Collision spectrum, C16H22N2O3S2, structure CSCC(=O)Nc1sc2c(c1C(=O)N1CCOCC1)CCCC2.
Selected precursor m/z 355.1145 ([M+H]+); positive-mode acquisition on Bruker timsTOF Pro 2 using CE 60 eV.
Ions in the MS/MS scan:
strong (>30%): 192.049 [C10H10NOS+]
medium (5-30%): 88.076 [C4H10NO+] 122.007 135.027 [C8H7S+] 164.017 [C8H6NOS+] 194.045
weak (<5%): 70.066 [C4H8N+] 91.054 123.027 131.073 149.030 [C8H7NS+] 151.022 163.022 [C9H7OS+] 164.054 [C9H10NS+] 180.048 [C9H10NOS+]
